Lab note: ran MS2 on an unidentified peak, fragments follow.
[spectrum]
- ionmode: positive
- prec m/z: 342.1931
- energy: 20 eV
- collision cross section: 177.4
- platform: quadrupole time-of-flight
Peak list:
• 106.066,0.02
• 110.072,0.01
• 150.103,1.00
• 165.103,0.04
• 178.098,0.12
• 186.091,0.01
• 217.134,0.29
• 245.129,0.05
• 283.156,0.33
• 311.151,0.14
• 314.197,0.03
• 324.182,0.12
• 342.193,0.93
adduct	[M+H]+
formula	C18H23N5O2
groups	amide; lactam; aniline nitrogen; benzene ring; pyrazole
smiles	CNC(=O)Cc1ccc(NC2CCCN(c3cnn(C)c3)C2=O)cc1
